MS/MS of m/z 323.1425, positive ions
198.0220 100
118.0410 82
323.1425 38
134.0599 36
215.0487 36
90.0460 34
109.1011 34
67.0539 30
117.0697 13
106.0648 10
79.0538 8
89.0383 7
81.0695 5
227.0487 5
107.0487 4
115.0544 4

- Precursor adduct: [M+H]+
- Neutral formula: C16H22N2O3S
- Identify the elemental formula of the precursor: C16H23N2O3S+
- Identify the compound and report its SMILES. NS(=O)(=O)Cc1cccc(C(=O)NC2CC23CCCCC3)c1
- MS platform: Orbitrap ID-X
- CE: stepped or merged NCE 15/20/30/60
